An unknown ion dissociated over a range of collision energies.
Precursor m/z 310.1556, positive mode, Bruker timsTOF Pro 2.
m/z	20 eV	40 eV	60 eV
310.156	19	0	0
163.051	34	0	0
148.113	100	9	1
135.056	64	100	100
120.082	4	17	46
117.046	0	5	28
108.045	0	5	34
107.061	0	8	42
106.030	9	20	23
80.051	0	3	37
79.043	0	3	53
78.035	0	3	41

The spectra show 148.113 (C10H14N+) as the strongest signal at low energy, with 135.056 (C7H7N2O+) taking its place at high energy.
Which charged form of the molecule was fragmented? [M+H]+
Elemental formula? C18H19N3O2
Name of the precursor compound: N-[2-(7-methyl-1,2,3,4-tetrahydroquinolin-1-yl)-2-oxoethyl]pyridine-3-carboxamide
Which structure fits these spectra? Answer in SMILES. Cc1ccc2c(c1)N(C(=O)CNC(=O)c1cccnc1)CCC2
